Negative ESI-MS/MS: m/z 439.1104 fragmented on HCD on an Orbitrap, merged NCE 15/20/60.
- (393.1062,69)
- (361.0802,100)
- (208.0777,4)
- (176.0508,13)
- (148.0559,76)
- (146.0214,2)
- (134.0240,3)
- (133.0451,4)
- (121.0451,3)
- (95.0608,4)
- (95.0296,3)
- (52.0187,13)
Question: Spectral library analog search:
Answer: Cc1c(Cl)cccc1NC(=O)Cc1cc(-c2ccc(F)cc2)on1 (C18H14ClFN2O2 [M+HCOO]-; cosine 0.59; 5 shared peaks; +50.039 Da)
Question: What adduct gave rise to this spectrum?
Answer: [M+HCOO]-
Question: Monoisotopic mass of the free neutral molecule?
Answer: 394.1140
Question: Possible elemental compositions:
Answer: C16H17F2N6O2P (+0.8 ppm), C17H14N8O4 (-4.1 ppm), C19H17F3N2O4 (-4.7 ppm), C13H23F4N2O3PS (+4.8 ppm); 95 CHNOPSFCl formulas within 5 ppm
Question: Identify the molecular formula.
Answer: C19H17F3N2O4
Question: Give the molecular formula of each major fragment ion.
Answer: 393.1062 C19H16F3N2O4-, 361.0802 C18H12F3N2O3-, 208.0777 C11H11FNO2-, 148.0559 C9H7FN-, 133.0451 C9H6F-, 52.0187 C3H2N-
Question: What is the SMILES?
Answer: COC(=O)N1CCc2ccc(F)cc2C1C(=O)Nc1cccc(OC(F)F)c1
